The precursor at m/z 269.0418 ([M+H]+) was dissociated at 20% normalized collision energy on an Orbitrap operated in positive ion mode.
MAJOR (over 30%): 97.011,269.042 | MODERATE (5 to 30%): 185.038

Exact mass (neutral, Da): 268.0340. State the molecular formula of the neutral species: C11H12N2O2S2. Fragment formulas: 185.038 C7H9N2O2S+, 97.011 C5H5S+. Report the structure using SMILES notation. COC(=O)c1sc(NCc2ccsc2)nc1C.
